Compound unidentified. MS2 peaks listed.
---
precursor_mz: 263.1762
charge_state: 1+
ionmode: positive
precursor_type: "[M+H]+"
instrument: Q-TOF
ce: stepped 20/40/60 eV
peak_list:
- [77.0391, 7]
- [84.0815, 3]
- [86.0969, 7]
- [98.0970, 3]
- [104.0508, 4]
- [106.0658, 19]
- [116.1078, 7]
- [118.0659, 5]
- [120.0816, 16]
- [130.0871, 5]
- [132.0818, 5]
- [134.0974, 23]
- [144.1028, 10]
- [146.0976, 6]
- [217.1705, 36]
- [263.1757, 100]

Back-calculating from [M+H]+, 263.1762 - 1.0073 yields a neutral mass of 262.1689 Da.
At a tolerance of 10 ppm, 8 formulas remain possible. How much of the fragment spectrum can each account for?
C12H23FN2O3 -1.3 ppm, 23%
C15H22N2O2 +3.0 ppm, 74%
C8H19FN8O +8.9 ppm, 35%
C12H26N2O2S -9.8 ppm, 23%
C8H19FN8O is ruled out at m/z 144.1028, a fragment that C15H22N2O2 explains as C7H14NO2+.
Result: C15H22N2O2 explains the most MS/MS signal at +3.0 ppm, RDBE 6.
Consistent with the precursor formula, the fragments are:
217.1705 C14H21N2+, loss of formic acid (or H2O + CO) (CH2O2)
146.0976 C10H12N+, loss of C5H11NO2
144.1028 C7H14NO2+, loss of C8H9N
134.0974 C9H12N+, loss of C6H11NO2
120.0816 C8H10N+, loss of C7H13NO2
116.1078 C6H14NO+, loss of C9H9NO
106.0658 C7H8N+, loss of C8H15NO2
86.0969 C5H12N+, loss of C10H11NO2
77.0391 C6H5+, loss of C9H18N2O2; phenyl
Observed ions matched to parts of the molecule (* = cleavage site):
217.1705 *C(CC)N1CCCN(c2ccccc2)CC1
77.0391 *c1ccccc1
The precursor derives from 2-(4-phenyl-1,4-diazepan-1-yl)butanoic acid (C15H22N2O2), SMILES CCC(C(=O)O)N1CCCN(c2ccccc2)CC1.
